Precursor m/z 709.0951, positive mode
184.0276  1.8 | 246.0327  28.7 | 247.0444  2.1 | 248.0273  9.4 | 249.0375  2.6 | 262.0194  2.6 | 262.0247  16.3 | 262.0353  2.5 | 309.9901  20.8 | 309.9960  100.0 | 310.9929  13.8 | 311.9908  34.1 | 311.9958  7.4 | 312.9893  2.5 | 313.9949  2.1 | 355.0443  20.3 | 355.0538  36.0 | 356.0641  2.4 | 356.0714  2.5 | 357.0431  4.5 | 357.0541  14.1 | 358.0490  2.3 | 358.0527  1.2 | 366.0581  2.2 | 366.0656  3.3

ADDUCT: [2M+H]+
FORMULA: C15H15ClN2O4S
INSTRUMENT: Bruker timsTOF Pro 2
COLLISION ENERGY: 40 eV
CCS: 243.3
